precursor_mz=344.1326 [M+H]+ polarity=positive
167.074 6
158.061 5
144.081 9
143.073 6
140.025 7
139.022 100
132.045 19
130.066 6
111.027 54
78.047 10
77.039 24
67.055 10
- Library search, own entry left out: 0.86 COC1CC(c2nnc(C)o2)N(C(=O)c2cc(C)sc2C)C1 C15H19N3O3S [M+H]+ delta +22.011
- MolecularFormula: C19H21NO3S
- Assign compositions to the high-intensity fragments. 139.022 C7H7OS+; 132.045 C8H6NO+; 111.027 C6H7S+; 78.047 C6H6+; 77.039 C6H5+
- List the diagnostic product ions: 77.039 = phenyl
- Putative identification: 3-[1-(2,5-dimethylthiophene-3-carbonyl)-1,2,3,4-tetrahydroquinolin-3-yl]propanoic acid
- Suggested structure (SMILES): N1(C(=O)c2cc(C)sc2C)CC(CCC(=O)O)Cc2ccccc21
- MS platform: Bruker timsTOF Pro 2
- Which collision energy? 60 eV
- Collision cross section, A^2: 177.7
